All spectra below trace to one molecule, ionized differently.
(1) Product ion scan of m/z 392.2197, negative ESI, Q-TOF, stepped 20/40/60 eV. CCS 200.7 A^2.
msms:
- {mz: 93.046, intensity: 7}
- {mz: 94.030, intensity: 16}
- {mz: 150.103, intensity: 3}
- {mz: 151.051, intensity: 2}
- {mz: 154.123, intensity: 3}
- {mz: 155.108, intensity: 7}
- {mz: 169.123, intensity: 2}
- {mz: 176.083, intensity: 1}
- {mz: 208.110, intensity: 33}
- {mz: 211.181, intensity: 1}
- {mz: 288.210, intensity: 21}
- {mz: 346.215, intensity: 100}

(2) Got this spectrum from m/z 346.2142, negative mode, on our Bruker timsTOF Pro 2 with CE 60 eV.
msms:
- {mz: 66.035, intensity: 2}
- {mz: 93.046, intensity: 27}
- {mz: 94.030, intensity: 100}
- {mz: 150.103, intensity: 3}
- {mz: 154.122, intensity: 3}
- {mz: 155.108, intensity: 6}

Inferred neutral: 347.2215 from 392.2197 as [M+HCOO]-; 347.2215 from 346.2142 as [M-H]-
Formula	C19H29N3O3
Fragments	from the [M-H]- precursor, 94.030 C5H4NO-, 93.046 C5H5N2-
Smiles	CC(CNC(=O)C1CCC(C)(C)CC1)NC(=O)COc1cccnc1
